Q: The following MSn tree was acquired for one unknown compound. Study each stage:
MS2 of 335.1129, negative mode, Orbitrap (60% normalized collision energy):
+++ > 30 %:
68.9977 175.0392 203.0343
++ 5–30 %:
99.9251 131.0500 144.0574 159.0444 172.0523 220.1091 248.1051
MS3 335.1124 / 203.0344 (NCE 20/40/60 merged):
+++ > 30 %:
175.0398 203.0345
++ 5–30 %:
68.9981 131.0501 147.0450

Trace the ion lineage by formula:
C17H19O7-, minus C6H12O3 gives C11H7O4-
- Identify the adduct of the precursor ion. [M-H]-
- Determine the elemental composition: C17H20O7
- Predicted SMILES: COCCOCCc1c(C)c2cc(OC)c(O)c(C=O)c2oc1=O
